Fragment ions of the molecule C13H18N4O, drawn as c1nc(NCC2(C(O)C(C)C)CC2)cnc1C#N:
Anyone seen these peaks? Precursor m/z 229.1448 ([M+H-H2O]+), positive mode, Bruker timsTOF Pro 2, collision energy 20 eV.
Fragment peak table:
peaks:
  - [133.0511, 100, "C6H5N4+"]
  - [109.1016, 94, "C8H13+"]
  - [229.1453, 89, "C13H17N4+"]
  - [173.0826, 47, "C9H9N4+"]
  - [159.0673, 18, "C8H7N4+"]
  - [67.0546, 16, "C5H7+"]
  - [81.0702, 9, "C6H9+"]
  - [161.0825, 8, "C8H9N4+"]
